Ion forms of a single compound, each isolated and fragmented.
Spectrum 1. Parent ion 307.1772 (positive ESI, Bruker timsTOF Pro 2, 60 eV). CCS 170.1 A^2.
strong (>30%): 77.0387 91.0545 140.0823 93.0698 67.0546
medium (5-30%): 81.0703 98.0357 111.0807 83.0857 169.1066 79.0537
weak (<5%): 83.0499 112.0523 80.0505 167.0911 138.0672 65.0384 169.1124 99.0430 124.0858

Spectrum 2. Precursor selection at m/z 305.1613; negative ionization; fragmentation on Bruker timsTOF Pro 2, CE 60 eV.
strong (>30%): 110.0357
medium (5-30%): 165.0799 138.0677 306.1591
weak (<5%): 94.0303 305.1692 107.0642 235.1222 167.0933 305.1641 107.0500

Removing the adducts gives 306.1699 from 307.1772 as [M+H]+; 306.1686 from 305.1613 as [M-H]-.
Molecular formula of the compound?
C15H22N4O3
Fragmentation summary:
from the [M+H]+ precursor, 140.0823 C6H10N3O+, 93.0698 C7H9+, 91.0545 C7H7+, 77.0387 C6H5+, 67.0546 C5H7+
Write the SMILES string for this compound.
CC1(C(=O)N2CCCC(c3nc(=O)[nH][nH]3)C2)CC2CCC1O2
